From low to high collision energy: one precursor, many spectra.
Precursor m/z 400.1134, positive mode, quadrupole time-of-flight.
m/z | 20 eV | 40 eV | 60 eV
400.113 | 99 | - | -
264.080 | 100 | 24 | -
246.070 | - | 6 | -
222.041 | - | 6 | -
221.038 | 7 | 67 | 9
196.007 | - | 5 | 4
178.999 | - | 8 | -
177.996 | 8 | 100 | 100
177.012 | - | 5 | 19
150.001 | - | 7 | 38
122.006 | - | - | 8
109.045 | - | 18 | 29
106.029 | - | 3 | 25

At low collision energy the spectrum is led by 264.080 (C12H14N3O2S+); at high energy, 177.996 (C8H4NO2S+) takes over.
1. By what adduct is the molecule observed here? [M+H]+
2. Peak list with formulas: 264.080 C12H14N3O2S+, 221.038 C10H9N2O2S+, 177.996 C8H4NO2S+, 177.012 C8H5N2OS+, 150.001 C7H4NOS+, 109.045 C7H6F+, 106.029 C6H4NO+
3. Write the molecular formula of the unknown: C20H18FN3O3S
4. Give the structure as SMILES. O=C(Cc1ccccc1F)N1CCN(C(=O)c2csc(-c3ccoc3)n2)CC1
